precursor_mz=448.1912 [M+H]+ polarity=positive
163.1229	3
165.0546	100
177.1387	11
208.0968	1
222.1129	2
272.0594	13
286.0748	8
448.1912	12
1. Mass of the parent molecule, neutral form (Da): 447.1828
2. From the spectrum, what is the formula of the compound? C22H29N3O5S
3. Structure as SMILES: COc1cccc(OC)c1C(=O)NCCS(=O)(=O)N1CCN(Cc2ccccc2)CC1
4. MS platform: Orbitrap ID-X
5. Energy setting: NCE 20%
